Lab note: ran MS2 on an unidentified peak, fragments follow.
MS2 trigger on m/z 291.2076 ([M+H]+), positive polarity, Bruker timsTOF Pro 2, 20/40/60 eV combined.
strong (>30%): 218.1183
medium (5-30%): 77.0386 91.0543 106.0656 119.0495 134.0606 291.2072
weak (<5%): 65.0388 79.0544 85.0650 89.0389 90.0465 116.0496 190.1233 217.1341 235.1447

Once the [M+H]+ adduct is accounted for, M = 291.2076 - 1.0073 = 290.2003 Da.
Mass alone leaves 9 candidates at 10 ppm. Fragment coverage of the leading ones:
C10H26N8S +0.7 ppm, 49%
C17H26N2O2 +3.1 ppm, 100%
C12H27ClN6 +6.0 ppm, 61%
Looks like C17H26N2O2 is the answer: fragments fit, +3.1 ppm, RDBE 6.
Sub-formulas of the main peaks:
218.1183 C13H16NO2+, loss of C4H11N
134.0606 C8H8NO+, loss of C9H19NO
119.0495 C8H7O+, loss of C9H20N2O
116.0496 C8H6N+, loss of C9H21NO2
106.0656 C7H8N+, loss of C10H19NO2
91.0543 C7H7+, loss of C10H20N2O2; benzyl/tropylium
79.0544 C6H7+, loss of C11H20N2O2
77.0386 C6H5+, loss of C11H22N2O2; phenyl
Which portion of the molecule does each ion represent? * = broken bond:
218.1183 *C(=O)c1cccc(CNC(=O)CC(C)C)c1
119.0495 *Cc1cccc(C(*)=O)c1
106.0656 *NCc1cccc(*)c1
91.0543 *Cc1cccc(*)c1
Identification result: N-(butan-2-yl)-3-[(3-methylbutanamido)methyl]benzamide (C17H26N2O2) with SMILES CC(C)CC(=O)NCc1cccc(C(=O)NC(C)CC)c1.
